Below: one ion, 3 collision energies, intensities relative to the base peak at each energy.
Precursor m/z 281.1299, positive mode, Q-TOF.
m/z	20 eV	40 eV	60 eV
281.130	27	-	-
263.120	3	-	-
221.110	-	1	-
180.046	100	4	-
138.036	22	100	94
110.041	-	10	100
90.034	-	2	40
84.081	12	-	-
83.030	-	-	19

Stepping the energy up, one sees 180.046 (C9H7FNO2+) lose its lead to 110.041 (C6H5FN+).
ADDUCT	[M+H]+
FORMULA	C14H17FN2O3
SMILES	CC(=O)Nc1ccc(C(=O)N2CCCC2CO)cc1F
